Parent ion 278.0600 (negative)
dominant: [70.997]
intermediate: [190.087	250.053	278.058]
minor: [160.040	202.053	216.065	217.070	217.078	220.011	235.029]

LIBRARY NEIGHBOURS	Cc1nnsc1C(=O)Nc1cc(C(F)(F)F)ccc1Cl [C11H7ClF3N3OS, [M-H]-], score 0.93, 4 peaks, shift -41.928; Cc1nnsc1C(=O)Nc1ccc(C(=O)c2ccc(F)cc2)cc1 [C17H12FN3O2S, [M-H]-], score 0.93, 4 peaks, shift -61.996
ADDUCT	[M-H]-
FORMULA	C12H13N3O3S
GROUPS	amide; methoxy; benzene ring
NAME	N-(2,5-dimethoxyphenyl)-4-methyl-1,2,3-thiadiazole-5-carboxamide
SMILES	COc1ccc(OC)c(NC(=O)c2snnc2C)c1
INSTRUMENT	Bruker timsTOF Pro 2
COLLISION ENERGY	20 eV
CCS	161.5
